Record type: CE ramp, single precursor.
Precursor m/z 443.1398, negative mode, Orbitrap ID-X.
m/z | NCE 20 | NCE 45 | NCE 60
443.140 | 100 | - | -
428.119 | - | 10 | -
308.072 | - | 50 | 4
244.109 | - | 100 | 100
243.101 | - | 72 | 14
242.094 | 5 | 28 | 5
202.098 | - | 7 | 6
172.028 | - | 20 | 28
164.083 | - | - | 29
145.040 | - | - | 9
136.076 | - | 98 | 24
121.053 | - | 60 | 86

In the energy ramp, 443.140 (C21H23N4O5S-) starts as the base peak and 244.109 (C13H14N3O2-) ends as it.
Q: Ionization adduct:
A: [M-H]-
Q: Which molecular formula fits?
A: C21H24N4O5S
Q: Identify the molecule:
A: N-(4-METHOXY-2-METHYLPHENYL)-2-METHYL-5-[4-(PYRROLIDINE-1-CARBONYL)-1H-PYRAZOL-5-YL]FURAN-3-SULFONAMIDE
Q: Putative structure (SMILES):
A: COc1ccc(NS(=O)(=O)c2cc(-c3[nH]ncc3C(=O)N3CCCC3)oc2C)c(C)c1
